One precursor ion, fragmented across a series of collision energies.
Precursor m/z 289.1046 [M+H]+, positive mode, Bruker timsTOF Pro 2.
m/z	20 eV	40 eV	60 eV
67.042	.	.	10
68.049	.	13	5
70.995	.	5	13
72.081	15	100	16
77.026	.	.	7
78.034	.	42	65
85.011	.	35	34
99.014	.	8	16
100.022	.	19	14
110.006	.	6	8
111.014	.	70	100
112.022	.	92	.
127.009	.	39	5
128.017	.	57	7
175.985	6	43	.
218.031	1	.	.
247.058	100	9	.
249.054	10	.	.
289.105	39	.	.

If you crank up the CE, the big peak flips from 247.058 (C9H15N2O2S2+) to 111.014 (C5H5NS+).
Give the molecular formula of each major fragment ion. 247.058 C9H15N2O2S2+, 175.985 C5H6NO2S2+, 112.022 C5H6NS+, 111.014 C5H5NS+, 100.022 C4H6NS+, 99.014 C4H5NS+, 78.034 C5H4N+, 72.081 C4H10N+. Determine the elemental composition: C12H20N2O2S2. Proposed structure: CC(C)Sc1ccc(S(=O)(=O)N(CC)CC)cn1.
